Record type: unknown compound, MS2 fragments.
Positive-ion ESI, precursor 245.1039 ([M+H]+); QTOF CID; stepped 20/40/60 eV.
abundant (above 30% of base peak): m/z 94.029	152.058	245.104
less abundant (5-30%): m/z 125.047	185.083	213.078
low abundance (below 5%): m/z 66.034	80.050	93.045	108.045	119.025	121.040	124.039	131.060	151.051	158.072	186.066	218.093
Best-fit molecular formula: C12H12N4O2. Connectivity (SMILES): COC(=O)c1cncc(NCc2cncnc2)c1.
